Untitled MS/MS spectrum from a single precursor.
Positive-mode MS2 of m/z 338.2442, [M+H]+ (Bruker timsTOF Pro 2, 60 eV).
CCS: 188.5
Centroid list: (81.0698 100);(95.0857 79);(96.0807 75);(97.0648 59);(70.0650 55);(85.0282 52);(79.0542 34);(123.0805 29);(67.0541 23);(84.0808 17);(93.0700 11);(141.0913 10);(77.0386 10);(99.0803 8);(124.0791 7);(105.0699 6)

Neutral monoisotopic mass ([M+H]+): 338.2442 - 1.0073 = 337.2369 Da
Formula: C18H31N3O3, +1.1 ppm, RDBE 5 (one of 16 candidates at 10 ppm).
Peak-by-peak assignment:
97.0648 C6H9O+, loss of C12H23N3O2
96.0807 C6H10N+, loss of C12H22N2O3
95.0857 C7H11+, loss of C11H21N3O3
81.0698 C6H9+, loss of C12H23N3O3
70.0650 C4H8N+, loss of C14H24N2O3
Cleaved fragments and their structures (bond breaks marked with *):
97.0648 *CC1CCCCO1
96.0807 *CN1CCC(*)CC1
So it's C(C(=O)NC1CC1)N1CCC(NC(=O)CCC2CCCCO2)CC1, which fits C18H31N3O3.
